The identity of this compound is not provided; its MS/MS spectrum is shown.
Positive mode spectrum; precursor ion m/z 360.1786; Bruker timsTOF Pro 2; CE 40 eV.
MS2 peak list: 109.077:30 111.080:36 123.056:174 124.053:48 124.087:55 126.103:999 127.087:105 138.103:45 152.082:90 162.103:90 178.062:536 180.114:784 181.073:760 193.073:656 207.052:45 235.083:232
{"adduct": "[M+H]+", "formula": "C16H21N7O3", "smiles": "Cc1nn(C)c(NC(=O)CCn2cnc3c2c(=O)n(C)c(=O)n3C)c1C", "name": "3-(1,3-dimethyl-2,6-dioxo-2,3,6,7-tetrahydro-1H-purin-7-yl)-N-(1,3,4-trimethyl-1H-pyrazol-5-yl)propanamide"}
